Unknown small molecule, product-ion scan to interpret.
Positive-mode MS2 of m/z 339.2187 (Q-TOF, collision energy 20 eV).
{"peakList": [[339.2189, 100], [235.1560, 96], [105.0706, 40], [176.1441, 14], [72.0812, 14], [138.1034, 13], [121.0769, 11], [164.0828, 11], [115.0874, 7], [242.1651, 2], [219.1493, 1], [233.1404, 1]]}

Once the [M+H]+ adduct is accounted for, M = 339.2187 - 1.0073 = 338.2114 Da.
Tolerance 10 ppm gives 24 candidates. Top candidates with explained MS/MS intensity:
C17H27FN4O2 -1.1 ppm, 99%
C20H26N4O +2.3 ppm, 100%
C13H23FN10 +6.8 ppm, 91%
C17H30N4OS -7.7 ppm, 99%
Record: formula C20H26N4O; mass accuracy +2.3 ppm; RDBE 10; chosen by fragment support.
So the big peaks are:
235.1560 C12H19N4O+, loss of C8H8
176.1441 C12H18N+, loss of C8H9N3O
164.0828 C8H10N3O+, loss of C12H17N
138.1034 C7H12N3+, loss of C13H15NO
121.0769 C7H9N2+, loss of C13H18N2O
105.0706 C8H9+, loss of C12H18N4O
72.0812 C4H10N+, loss of C16H17N3O
Structure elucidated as c1cccc(C(C)N(CC2CC2)C(=O)NC2CCc3[nH]ncc3C2)c1; its formula is C20H26N4O.
